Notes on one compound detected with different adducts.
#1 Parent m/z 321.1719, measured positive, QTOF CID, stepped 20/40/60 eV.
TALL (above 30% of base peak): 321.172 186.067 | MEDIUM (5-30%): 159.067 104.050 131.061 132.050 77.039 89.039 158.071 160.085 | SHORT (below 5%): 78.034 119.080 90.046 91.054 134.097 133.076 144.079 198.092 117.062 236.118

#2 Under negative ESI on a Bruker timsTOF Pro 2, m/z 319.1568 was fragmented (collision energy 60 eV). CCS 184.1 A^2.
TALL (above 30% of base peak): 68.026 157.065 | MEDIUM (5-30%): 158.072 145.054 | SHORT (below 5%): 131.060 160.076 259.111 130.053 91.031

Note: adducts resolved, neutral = 320.1646 from 321.1719 as [M+H]+, 320.1641 from 319.1568 as [M-H]-.
Question: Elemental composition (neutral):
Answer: C19H20N4O
Question: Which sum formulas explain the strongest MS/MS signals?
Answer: from the [M-H]- precursor, 160.076 C10H10NO-; 158.072 C9H8N3-; 68.026 C2H2N3-
Question: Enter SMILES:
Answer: CCc1cccc(C)c1NC(=O)c1ccc(-n2cncn2)c(C)c1
